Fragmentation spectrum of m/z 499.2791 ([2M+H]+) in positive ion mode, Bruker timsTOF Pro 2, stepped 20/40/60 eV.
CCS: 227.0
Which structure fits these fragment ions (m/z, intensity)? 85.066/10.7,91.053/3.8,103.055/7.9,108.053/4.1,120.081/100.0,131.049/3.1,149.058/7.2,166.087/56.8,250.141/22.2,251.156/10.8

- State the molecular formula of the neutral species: C14H19NO3
- Label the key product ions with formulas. 166.087 C9H12NO2+; 120.081 C8H10N+; 103.055 C8H7+; 91.053 C7H7+; 85.066 C5H9O+
- SMILES: CCCCC(=O)NC(Cc1ccccc1)C(=O)O
